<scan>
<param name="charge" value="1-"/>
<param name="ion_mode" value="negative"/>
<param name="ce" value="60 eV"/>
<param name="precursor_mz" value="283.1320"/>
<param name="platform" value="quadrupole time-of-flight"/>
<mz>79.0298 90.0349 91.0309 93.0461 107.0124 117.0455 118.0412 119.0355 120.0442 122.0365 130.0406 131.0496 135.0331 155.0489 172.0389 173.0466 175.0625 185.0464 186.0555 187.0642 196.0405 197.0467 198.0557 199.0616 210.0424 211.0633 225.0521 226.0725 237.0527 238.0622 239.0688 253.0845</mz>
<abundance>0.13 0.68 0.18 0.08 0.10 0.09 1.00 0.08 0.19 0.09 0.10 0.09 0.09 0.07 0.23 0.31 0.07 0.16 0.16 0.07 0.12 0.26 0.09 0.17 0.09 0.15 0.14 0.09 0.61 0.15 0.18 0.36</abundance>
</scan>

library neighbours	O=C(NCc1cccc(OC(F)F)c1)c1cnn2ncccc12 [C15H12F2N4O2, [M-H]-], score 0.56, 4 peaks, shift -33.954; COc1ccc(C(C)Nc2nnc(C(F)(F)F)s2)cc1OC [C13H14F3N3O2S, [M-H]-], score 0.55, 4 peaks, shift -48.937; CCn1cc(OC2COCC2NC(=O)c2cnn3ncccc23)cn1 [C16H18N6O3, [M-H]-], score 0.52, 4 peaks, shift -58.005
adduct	[M-H]-
formula	C14H16N6O
fragments	253.0845 C12H9N6O-; 239.0688 C11H7N6O-; 173.0466 C8H5N4O-; 91.0309 C5H3N2-; 90.0349 C6H4N-
rdbe	10
smiles	CCCn1nccc1C=Cc1nc2c(cnn2C)c(=O)[nH]1
